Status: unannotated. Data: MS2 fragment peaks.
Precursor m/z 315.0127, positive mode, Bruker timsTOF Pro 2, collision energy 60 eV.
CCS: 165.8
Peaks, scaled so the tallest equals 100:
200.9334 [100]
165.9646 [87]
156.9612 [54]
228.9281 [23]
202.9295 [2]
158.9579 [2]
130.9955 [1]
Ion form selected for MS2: [M+H]+. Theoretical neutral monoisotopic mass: 314.0047. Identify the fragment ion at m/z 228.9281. C9H3Cl2OS+. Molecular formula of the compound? C13H12Cl2N2OS. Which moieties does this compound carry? amide, primary amine, benzene ring, pyrrolidine, thiophene, aryl chloride. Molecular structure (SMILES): NC1CCN(C(=O)c2sc3cc(Cl)ccc3c2Cl)C1.
